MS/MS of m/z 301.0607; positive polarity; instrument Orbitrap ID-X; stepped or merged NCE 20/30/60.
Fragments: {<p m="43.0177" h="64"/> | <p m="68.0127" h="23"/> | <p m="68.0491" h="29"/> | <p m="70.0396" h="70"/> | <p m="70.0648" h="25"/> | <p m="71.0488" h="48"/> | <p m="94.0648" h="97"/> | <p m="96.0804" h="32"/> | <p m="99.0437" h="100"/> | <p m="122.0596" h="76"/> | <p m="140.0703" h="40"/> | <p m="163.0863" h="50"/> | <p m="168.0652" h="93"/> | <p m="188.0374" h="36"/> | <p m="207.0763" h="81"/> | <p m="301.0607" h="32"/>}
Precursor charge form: [M+H]+
Which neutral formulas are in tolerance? C10H12N4O5S (+1.9 ppm), C13H11F3N2OS (-3.3 ppm), C13H17ClN2S2 (+4.2 ppm); 33 CHNOPSFCl formulas within 5 ppm
Molecular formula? C10H12N4O5S
What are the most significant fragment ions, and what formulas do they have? 168.0652 C8H10NO3+; 122.0596 C7H8NO+; 99.0437 C5H7O2+; 70.0396 C2H4N3+; 43.0177 C2H3O+
Chemical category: Amino acids, peptides, and analogues
Annotation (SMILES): CC1(Cn2ccnn2)C(C(=O)O)N2C(=O)CC2S1(=O)=O
Annotated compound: Tazobactam
